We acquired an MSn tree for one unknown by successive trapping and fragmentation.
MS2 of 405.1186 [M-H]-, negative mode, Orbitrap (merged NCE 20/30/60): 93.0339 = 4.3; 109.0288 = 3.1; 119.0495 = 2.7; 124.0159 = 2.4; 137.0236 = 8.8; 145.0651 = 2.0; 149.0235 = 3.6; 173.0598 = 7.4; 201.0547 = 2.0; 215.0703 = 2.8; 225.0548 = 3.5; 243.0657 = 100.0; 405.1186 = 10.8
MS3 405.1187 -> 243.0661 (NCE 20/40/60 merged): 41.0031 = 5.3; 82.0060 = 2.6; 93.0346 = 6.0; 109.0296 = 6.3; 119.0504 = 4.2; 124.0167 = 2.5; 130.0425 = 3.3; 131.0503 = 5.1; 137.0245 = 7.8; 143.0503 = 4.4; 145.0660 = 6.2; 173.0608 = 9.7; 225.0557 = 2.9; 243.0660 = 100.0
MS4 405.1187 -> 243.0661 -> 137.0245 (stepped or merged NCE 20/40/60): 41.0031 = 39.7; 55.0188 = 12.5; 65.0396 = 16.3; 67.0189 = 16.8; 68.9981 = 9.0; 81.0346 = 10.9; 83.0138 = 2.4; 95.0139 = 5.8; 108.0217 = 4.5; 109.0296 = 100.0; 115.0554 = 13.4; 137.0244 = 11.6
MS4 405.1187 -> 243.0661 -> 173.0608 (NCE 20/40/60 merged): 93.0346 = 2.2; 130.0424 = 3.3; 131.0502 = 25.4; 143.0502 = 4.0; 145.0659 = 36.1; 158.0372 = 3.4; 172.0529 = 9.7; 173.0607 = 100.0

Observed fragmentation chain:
C20H21O9- -(C6H10O5)-> C14H11O4- -(C7H6O)-> C7H5O3-
Assigned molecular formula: C20H22O9. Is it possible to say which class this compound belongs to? Stilbene glycosides. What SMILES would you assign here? OCC1OC(Oc2c(O)cc(O)cc2C=Cc2ccc(O)cc2)C(O)C(O)C1O.
